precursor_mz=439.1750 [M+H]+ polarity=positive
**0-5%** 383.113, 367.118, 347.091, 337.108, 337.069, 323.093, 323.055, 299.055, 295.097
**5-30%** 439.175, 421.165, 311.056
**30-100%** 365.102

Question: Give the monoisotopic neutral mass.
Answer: 438.1679
Question: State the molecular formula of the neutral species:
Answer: C25H26O7
Question: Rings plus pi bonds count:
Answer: 13
Question: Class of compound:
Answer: Phenylpropanoids and polyketides > Flavonoids > Flavones
Question: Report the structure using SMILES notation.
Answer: C=C(C)C(O)Cc1c(O)cc(O)c2c(=O)c(CC=C(C)C)c(-c3ccc(O)cc3O)oc12
Question: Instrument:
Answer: Orbitrap ID-X
Question: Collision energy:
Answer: NCE 30
